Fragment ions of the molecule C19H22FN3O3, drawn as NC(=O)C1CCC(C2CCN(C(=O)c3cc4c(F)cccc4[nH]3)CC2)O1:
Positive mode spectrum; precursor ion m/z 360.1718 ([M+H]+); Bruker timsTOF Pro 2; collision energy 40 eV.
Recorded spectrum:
MAJOR at m/z 154.1230 [C9H16NO+], 162.0352 [C9H5FNO+], 199.1444 [C10H19N2O2+].
MODERATE at m/z 109.1016 [C8H13+], 134.0403 [C8H5FN+], 152.1074 [C9H14NO+], 182.1178 [C10H16NO2+].
MINOR at m/z 86.0607 [C4H8NO+], 91.0546 [C7H7+], 107.0295, 107.0860 [C8H11+], 110.0982 [C7H12N+], 119.0859 [C9H11+], 136.1127, 170.1178 [C9H16NO2+], 180.1024 [C10H14NO2+].
Collision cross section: 182.8
